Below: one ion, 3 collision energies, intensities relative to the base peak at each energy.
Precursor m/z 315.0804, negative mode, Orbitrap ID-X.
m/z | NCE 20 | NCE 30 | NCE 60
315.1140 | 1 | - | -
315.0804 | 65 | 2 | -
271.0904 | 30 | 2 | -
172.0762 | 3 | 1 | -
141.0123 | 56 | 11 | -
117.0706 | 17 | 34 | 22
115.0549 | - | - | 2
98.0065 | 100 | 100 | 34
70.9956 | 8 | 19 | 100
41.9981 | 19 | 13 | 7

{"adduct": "[M-H]-", "fragments": "271.0904 C15H15N2OS-; 141.0123 C5H5N2OS-; 117.0706 C9H9-; 98.0065 C4H4NS-; 41.9981 CNO-", "formula": "C16H16N2O3S", "smiles": "Cc1ncsc1C(=O)N1CC(C(=O)O)C(c2ccccc2)C1"}
